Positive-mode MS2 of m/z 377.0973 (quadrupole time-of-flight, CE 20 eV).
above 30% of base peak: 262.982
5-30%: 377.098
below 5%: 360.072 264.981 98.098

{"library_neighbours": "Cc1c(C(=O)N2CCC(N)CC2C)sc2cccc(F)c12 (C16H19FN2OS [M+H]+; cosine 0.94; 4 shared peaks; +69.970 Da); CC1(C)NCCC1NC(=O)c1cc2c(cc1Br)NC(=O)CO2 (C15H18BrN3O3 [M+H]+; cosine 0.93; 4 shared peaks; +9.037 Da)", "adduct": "[M+H]+", "formula": "C17H21BrN4O", "smiles": "Cc1c(C(=O)N2CCC(N)CC2C)cnn1-c1cccc(Br)c1"}
